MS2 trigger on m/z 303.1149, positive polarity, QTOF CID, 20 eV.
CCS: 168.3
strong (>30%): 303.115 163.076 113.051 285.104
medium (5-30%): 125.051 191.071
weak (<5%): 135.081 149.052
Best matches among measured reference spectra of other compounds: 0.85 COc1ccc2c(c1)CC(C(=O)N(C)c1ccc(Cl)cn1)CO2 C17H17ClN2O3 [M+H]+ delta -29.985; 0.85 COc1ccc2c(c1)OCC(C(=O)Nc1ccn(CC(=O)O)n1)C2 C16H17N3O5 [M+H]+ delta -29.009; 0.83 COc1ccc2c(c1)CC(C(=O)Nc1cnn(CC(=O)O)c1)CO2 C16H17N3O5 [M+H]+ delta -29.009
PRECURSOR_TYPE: [M+H]+
Composition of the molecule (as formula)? C16H15FN2O3
Neutral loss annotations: H2O (water) to 285.104
Substructures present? amide; methoxy; benzene ring; pyridine; aryl fluoride
Predicted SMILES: COc1ccc2c(c1)CC(C(=O)Nc1ccc(F)cn1)CO2
Compound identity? N-(5-fluoropyridin-2-yl)-6-methoxy-3,4-dihydro-2H-1-benzopyran-3-carboxamide
